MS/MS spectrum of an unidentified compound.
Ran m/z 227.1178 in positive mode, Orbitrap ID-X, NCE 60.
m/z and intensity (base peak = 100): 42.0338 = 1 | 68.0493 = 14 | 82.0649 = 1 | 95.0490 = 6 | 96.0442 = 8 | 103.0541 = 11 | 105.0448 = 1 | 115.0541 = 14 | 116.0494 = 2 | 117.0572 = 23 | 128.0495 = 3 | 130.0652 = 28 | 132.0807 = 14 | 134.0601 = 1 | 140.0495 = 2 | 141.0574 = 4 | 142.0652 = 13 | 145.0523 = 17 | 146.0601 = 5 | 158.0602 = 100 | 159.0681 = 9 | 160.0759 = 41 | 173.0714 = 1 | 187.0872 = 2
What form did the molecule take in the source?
[M+H]+
Neutral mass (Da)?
226.1106
Parent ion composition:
C14H15N2O+
Which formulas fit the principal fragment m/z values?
160.0759 C10H10NO+; 158.0602 C10H8NO+; 145.0523 C9H7NO+; 130.0652 C9H8N+; 117.0572 C8H7N+
Fragment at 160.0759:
C10H10NO+
Assign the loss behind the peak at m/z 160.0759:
C4H5N
What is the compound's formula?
C14H14N2O
What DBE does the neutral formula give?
9
Can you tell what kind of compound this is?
8-hydroxyquinolines
Identify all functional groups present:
phenol; tertiary amine; benzene ring; pyridine; alkyne
Write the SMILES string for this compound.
C#CCN(C)Cc1ccc(O)c2ncccc12
